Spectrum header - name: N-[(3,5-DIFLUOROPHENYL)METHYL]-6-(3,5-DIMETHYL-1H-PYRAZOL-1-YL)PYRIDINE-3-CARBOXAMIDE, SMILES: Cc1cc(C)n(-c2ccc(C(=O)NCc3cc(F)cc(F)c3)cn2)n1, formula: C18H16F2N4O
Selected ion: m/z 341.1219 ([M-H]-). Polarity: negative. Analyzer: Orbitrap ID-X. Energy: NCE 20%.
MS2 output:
+++ [30-100%]: m/z 341.122 [C18H15F2N4O-]
++ [5-30%]: m/z 168.026 [C8H4F2NO-] 218.039
